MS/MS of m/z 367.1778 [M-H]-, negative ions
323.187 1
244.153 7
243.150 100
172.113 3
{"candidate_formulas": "C12H26ClFN8O2 (-0.1 ppm), C20H24N4O3 (+0.6 ppm), C18H26F2N4S (+1.2 ppm); 58 CHNOPSFCl formulas within 10 ppm", "formula": "C20H24N4O3", "rdbe": "11", "smiles": "O=C(O)Cn1ccc(NC(=O)C2CN(Cc3ccccc3)CC23CCC3)n1", "name": "2-(3-{6-benzyl-6-azaspiro[3.4]octane-8-amido}-1H-pyrazol-1-yl)acetic acid", "instrument": "Bruker timsTOF Pro 2", "collision_energy": "40 eV", "ccs": "209.2"}
